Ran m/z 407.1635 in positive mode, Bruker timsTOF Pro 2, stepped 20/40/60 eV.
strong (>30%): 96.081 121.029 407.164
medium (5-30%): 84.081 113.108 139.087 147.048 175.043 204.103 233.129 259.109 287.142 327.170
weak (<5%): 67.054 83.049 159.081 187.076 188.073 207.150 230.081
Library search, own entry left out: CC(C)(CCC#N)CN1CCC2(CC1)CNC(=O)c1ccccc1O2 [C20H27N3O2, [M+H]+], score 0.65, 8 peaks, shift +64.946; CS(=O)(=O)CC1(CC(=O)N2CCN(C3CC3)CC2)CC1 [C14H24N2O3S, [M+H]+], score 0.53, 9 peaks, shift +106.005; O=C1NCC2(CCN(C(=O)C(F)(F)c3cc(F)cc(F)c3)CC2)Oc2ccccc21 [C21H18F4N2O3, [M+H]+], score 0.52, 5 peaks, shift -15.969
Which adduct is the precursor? [M+H]+
Possible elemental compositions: C20H26N2O5S (0.0 ppm), C12H21F2N10O2P (+1.9 ppm), C14H27N6O4PS (+2.5 ppm); 155 CHNOPSFCl formulas within 10 ppm
State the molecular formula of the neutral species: C20H26N2O5S
Can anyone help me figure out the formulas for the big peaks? 327.170 C19H23N2O3+; 287.142 C13H23N2O3S+; 233.129 C13H17N2O2+; 121.029 C7H5O2+; 96.081 C6H10N+
Enter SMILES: CS(=O)(=O)CC1(CC(=O)N2CCC3(CC2)CNC(=O)c2ccccc2O3)CC1
